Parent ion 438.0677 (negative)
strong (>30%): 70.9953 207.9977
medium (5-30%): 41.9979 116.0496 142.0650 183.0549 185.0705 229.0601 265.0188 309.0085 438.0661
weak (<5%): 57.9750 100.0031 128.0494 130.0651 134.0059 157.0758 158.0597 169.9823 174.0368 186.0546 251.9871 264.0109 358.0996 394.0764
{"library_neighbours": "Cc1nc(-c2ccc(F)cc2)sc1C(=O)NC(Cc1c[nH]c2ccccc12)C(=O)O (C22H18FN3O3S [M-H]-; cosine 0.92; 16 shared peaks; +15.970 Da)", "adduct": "[M-H]-", "neutral_mass": "439.0757", "formula": "C22H18ClN3O3S", "precursor_ion": "C22H17ClN3O3S-", "fragments": "394.0764 C21H17ClN3OS-, 229.0601 C12H9N2O3-, 186.0546 C11H8NO2-, 157.0758 C10H9N2-, 130.0651 C9H8N-, 116.0496 C8H6N-, 100.0031 C3H2NO3-, 41.9979 CNO-", "class": "Amino acids, peptides, and analogues", "groups": "carboxylic acid, amide, benzene ring, indole, thiazole, aryl chloride", "smiles": "Cc1nc(-c2ccccc2Cl)sc1C(=O)NC(Cc1c[nH]c2ccccc12)C(=O)O", "instrument": "Orbitrap ID-X", "collision_energy": "NCE 20/30/60 merged"}
